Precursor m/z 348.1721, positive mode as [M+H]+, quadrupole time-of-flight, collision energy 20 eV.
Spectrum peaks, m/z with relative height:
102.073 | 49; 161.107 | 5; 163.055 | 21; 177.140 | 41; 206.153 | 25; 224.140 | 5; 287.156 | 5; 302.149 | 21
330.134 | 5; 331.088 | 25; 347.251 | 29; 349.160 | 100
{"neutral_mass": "347.1645", "candidate_formulas": "C19H26NO3P (-0.6 ppm), C18H22FN3O3 (+0.9 ppm), C11H27FN3O6P (+7.7 ppm), C13H28F3N3S2 (-8.2 ppm); 49 CHNOPSFCl formulas within 10 ppm", "formula": "C18H22FN3O3", "smiles": "CCN1CCCN(C(=O)NC(C)c2cc3cccc(F)c3o2)CC1=O"}
